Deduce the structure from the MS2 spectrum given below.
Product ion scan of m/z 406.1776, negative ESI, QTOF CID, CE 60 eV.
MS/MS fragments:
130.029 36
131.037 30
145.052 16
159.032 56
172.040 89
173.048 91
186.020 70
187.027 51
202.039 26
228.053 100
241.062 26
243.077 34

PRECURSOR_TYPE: [M-H]-. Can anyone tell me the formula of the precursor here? C23H24N3O4-. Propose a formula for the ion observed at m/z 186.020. C10H4NO3-. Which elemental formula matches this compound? C23H25N3O4. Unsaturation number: 13. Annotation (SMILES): CCOc1ccccc1N1CCN(C(=O)c2cnc3cc(OC)ccc3c2O)CC1.
